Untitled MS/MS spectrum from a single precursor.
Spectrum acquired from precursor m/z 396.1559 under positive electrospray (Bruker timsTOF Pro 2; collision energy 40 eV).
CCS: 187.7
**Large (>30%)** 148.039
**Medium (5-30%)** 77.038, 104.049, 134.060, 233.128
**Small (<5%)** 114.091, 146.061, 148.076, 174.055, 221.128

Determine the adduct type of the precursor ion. [M+H]+
Chemical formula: C21H21N3O5
Putative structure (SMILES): c1cccc2c1OC(C(=O)NCCC)CN2C(=O)Cn1c(=O)oc2ccccc21
